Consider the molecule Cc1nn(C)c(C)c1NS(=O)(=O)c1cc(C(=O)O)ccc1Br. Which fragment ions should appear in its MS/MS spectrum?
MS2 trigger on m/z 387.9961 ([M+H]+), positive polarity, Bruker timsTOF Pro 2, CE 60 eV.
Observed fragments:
80.0498 2 C5H6N+
83.0602 17
84.0682 26
107.0608 20 C6H7N2+
110.0715 24 C5H8N3+
124.0874 100 C6H10N3+
Collision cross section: 175.9
